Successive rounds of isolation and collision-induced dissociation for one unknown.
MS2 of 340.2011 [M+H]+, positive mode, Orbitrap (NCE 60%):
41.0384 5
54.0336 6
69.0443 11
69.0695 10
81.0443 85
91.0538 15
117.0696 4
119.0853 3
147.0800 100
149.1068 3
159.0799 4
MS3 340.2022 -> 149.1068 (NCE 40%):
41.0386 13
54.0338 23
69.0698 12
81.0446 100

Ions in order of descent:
C20H26N3O2+ -(C11H13NO2)-> C9H13N2+
Molecular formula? C20H25N3O2. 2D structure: COc1cccc2c1C(C(=O)NCc1cnn(CC3CCC3)c1)CC2.
